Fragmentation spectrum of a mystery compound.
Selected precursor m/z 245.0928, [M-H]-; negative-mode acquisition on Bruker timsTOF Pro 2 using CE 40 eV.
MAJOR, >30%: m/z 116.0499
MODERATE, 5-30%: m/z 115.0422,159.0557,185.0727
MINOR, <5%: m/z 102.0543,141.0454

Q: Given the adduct [M-H]-, what is the neutral mass? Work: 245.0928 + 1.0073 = 246.1001 Da.
15 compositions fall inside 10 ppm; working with C13H14N2O3 (-1.5 ppm; RDBE 8).
Can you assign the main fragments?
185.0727 C11H9N2O-, loss of acetic acid (C2H4O2)
159.0557 C9H7N2O-, loss of C4H6O2
141.0454 C9H5N2-, loss of C4H8O3
116.0499 C8H6N-, loss of C5H7NO3
Cleaved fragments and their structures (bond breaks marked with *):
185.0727 *C(C)NC(=O)c1ccc(CC#N)cc1
159.0557 *NC(=O)c1ccc(CC#N)cc1
116.0499 *c1ccc(CC#N)cc1
Confirmed: CC(CC(=O)O)NC(=O)c1ccc(CC#N)cc1 (C13H14N2O3).
The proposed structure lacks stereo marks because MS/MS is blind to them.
